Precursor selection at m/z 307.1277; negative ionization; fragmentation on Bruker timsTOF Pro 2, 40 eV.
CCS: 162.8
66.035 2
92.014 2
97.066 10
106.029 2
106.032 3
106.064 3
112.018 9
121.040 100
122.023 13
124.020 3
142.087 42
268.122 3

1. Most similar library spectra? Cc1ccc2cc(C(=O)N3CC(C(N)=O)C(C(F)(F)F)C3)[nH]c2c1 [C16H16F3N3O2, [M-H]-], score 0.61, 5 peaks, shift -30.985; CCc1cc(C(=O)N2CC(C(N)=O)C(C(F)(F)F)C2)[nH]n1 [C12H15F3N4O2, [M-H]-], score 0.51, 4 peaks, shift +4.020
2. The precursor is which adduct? [M-H]-
3. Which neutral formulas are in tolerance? C13H19F3N2O3 (+0.6 ppm), C14H26FO2PS (-8.2 ppm), C12H25N2O3PS (+8.5 ppm), C15H26ClFOS (-8.8 ppm); 33 CHNOPSFCl formulas within 10 ppm
4. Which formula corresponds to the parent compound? C13H19F3N2O3
5. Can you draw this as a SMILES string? NC(=O)C1CN(C(=O)C2(O)CCCCC2)CC1C(F)(F)F
6. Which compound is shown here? (3S,4S)-1-(1-hydroxycyclohexanecarbonyl)-4-(trifluoromethyl)pyrrolidine-3-carboxamide
